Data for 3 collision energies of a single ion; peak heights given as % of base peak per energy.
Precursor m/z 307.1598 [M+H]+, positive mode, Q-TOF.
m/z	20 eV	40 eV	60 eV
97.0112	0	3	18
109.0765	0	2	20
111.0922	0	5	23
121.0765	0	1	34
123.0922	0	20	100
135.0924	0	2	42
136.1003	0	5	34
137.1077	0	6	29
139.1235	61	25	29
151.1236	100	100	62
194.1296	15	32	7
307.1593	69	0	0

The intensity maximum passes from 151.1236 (C9H15N2+) at low energy to 123.0922 (C7H11N2+) at high energy.
{"formula": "C15H22N4OS", "smiles": "O=C(NCc1cccs1)NCc1c(CC)nn(C)c1CC"}
